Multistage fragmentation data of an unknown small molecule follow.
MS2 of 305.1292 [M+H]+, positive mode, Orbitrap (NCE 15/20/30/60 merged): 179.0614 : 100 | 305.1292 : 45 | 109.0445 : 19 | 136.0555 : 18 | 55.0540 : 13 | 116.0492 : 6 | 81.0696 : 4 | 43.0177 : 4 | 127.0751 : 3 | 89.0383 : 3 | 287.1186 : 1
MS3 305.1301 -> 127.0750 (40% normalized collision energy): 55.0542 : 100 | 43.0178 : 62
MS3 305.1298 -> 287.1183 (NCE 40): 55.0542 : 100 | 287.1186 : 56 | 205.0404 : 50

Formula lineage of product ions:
C16H18FN2O3+ -(C9H7FN2O)-> C7H11O2+
C16H18FN2O3+ -(H2O)-> C16H16FN2O2+
- What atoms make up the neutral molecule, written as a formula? C16H17FN2O3
- 2D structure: O=C(Nc1nc(-c2ccccc2F)co1)C1CCOC(C)C1
